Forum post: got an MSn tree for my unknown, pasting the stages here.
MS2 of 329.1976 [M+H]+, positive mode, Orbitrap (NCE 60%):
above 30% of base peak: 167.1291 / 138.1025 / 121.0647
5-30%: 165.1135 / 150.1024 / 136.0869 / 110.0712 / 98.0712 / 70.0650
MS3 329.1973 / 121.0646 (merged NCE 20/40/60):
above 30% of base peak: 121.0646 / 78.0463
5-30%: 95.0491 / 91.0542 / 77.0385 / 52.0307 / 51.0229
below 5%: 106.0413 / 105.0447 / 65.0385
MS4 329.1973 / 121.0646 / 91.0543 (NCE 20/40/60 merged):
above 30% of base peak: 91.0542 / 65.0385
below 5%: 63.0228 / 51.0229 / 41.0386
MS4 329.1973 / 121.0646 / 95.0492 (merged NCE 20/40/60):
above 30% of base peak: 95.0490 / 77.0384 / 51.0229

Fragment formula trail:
C18H25N4O2+, minus C10H16N4O gives C8H9O+, minus CH2O gives C7H7+
C18H25N4O2+, minus C10H16N4O gives C8H9O+, minus C2H2 gives C6H7O+
{"formula": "C18H24N4O2", "smiles": "COc1ccc(CCC(=O)N2CCCC(c3n[nH]c(C)n3)C2)cc1", "name": "3-(4-METHOXYPHENYL)-1-[3-(5-METHYL-4H-1,2,4-TRIAZOL-3-YL)PIPERIDIN-1-YL]PROPAN-1-ONE"}
